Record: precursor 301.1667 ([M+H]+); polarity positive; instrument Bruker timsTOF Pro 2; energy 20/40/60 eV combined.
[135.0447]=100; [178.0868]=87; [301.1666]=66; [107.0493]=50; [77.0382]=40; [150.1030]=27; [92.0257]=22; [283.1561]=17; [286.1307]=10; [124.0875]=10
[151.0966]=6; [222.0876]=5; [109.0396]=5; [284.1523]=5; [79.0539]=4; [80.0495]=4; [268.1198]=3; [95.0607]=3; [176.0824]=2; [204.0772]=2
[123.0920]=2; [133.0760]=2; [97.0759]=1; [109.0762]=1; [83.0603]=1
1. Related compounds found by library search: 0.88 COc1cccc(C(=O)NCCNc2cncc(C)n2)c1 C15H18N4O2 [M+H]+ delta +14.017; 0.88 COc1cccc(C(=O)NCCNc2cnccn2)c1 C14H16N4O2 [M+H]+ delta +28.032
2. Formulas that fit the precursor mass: C9H20N10S (+0.4 ppm), C16H20N4O2 (+2.7 ppm), C11H26FN2O4P (-6.7 ppm), C13H24N4O2S (-8.6 ppm), C10H25ClN4O4 (+10.0 ppm); 25 CHNOPSFCl formulas within 10 ppm
3. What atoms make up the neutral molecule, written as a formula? C16H20N4O2
4. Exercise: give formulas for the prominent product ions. 178.0868 C10H12NO2+, 135.0447 C8H7O2+, 107.0493 C7H7O+
5. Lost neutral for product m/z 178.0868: C6H9N3
6. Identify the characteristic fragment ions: 135.0447 = methylenedioxybenzyl or methoxybenzoyl; 77.0382 = phenyl
7. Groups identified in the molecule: amide; methoxy; benzene ring
8. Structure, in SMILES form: COc1cccc(C(=O)NCCNc2nc(C)cnc2C)c1
